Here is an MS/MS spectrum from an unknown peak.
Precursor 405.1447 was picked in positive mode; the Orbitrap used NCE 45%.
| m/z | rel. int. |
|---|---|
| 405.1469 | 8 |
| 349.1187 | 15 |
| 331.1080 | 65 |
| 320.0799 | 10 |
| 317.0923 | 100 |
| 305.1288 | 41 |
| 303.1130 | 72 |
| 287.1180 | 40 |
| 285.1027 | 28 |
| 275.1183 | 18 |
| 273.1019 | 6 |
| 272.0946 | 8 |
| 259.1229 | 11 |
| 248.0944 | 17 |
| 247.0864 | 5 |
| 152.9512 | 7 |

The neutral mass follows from [M+H]+ as 405.1447 - 1.0073 = 404.1374 Da.
82 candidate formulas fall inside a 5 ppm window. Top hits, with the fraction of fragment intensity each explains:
C23H20N2O5 +0.5 ppm, 98%
C15H21F5N2O5 +0.9 ppm, 97%
C16H20N8O3S -1.2 ppm, 98%
C13H18F2N8O5 +1.5 ppm, 94%
C15H24N4O7S +2.1 ppm, 98%
Rather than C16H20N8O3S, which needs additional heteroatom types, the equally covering C23H20N2O5 is selected (+0.5 ppm, RDBE 15).
Top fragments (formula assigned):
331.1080 C20H15N2O3+, loss of C3H6O2 (methyl acetate or propionic acid)
317.0923 C19H13N2O3+, loss of C4H8O2
305.1288 C19H17N2O2+, loss of C4H4O3
303.1130 C19H15N2O2+, loss of C4H6O3
287.1180 C19H15N2O+, loss of C4H6O4
285.1027 C19H13N2O+, loss of C4H8O4
275.1183 C18H15N2O+, loss of C5H6O4
Cleavage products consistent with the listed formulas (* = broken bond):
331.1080 *C1(CC)C(=O)OCc2c1cc1n(c2=O)Cc2cc3ccccc3nc2-1
317.0923 *CC1(*)C(=O)OCc2c1cc1n(c2=O)Cc2cc3ccccc3nc2-1
On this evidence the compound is Camptothecin-20-O-propionate (C23H20N2O5), SMILES CCC(=O)OC1(CC)C(=O)OCc2c1cc1n(c2=O)Cc2cc3ccccc3nc2-1.
Assign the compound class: Camptothecins
